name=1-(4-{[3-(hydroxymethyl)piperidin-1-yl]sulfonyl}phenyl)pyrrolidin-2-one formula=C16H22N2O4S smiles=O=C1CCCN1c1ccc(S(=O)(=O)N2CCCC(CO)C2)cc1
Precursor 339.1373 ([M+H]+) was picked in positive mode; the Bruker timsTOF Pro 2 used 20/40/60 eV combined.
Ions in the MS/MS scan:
91.0550 ... 3
96.0813 ... 3 C6H10N+
98.0971 ... 5 C6H12N+
104.0504 ... 12 C7H6N+
105.0702 ... 4
114.0921 ... 6 C6H12NO+
115.0549 ... 7 C9H7+
117.0593 ... 16 C5H11NS+
130.0660 ... 2 C9H8N+
132.0447 ... 11 C8H6NO+
132.0815 ... 6 C9H10N+
160.0764 ... 100 C10H10NO+
162.0928 ... 4 C10H12NO+
176.0715 ... 39
188.0823 ... 5
224.0383 ... 67 C10H10NO3S+
267.0803 ... 3 C12H15N2O3S+
321.1277 ... 24 C16H21N2O3S+
339.1378 ... 100 C16H23N2O4S+
